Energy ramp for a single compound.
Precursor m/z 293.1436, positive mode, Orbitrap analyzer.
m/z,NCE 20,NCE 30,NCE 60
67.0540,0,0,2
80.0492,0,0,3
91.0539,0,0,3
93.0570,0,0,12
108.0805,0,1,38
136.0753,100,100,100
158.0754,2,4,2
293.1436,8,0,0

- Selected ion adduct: [M+H]+
- Identify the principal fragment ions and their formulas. 136.0753 C8H10NO+; 108.0805 C7H10N+; 93.0570 C6H7N+
- Neutral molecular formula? C14H20N4OS
- Connectivity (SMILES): Cc1cc(C)c(CNc2nc(C(C)(C)C)ns2)c(=O)[nH]1
